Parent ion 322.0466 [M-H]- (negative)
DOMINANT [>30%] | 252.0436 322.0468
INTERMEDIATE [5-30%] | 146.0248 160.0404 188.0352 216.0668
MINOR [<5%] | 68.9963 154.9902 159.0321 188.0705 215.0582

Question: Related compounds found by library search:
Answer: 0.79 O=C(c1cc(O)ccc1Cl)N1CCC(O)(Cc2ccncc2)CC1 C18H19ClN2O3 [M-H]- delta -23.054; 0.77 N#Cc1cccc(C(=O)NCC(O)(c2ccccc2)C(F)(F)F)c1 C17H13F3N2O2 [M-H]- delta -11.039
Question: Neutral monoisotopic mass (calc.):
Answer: 323.0536
Question: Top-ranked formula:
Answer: C13H13ClF3NO3
Question: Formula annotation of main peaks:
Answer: 252.0436 C12H11ClNO3-, 216.0668 C12H10NO3-, 188.0352 C10H6NO3-, 160.0404 C9H6NO2-, 146.0248 C8H4NO2-, 68.9963 CF3-
Question: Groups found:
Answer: amide; phenol; alcohol; benzene ring; piperidine; trifluoromethyl; aryl chloride
Question: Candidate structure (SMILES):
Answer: Oc1ccc(Cl)c(C(=O)N2CCCC(O)(C(F)(F)F)C2)c1
Question: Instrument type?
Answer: Bruker timsTOF Pro 2
Question: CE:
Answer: 20/40/60 eV combined
Question: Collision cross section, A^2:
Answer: 163.8
